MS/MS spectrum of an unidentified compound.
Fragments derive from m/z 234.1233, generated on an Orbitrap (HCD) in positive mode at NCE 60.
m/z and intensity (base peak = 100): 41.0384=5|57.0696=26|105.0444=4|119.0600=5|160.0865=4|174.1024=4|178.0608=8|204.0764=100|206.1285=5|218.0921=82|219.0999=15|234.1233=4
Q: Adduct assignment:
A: [M+H]+
Q: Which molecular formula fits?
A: C12H15N3O2
Q: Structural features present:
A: carboxylic acid, pyridine, pyrazole
Q: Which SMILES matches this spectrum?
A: Cn1nc(C(C)(C)C)c2cc(C(=O)O)cnc21
